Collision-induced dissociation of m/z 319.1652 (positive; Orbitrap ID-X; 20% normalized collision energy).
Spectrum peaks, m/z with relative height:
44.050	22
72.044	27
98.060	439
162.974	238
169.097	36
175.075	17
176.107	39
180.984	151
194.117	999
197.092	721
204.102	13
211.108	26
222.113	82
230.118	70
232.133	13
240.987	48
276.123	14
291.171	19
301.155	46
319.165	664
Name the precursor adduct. [M+H]+. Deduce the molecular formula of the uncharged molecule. C17H22N2O4. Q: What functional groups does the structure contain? amide; lactam; methoxy; benzene ring; morpholine. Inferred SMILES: C1(c2cccc(OC)c2)CN(C(=O)C2CCCC(=O)N2)CCO1.
